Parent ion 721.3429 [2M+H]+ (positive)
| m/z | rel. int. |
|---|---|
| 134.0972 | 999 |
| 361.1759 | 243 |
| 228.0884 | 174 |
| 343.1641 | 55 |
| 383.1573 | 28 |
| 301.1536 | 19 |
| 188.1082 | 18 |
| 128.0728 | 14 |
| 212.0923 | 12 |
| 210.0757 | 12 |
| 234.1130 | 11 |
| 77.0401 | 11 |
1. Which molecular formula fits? C19H24N2O5
2. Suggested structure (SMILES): Cc1cccc(N2CC(C(=O)N3CCOC(CC(=O)O)C3)CC2=O)c1C
3. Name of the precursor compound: 2-{4-[1-(2,3-dimethylphenyl)-5-oxopyrrolidine-3-carbonyl]morpholin-2-yl}acetic acid
4. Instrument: Bruker timsTOF Pro 2
5. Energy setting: 60 eV
6. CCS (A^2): 264.0
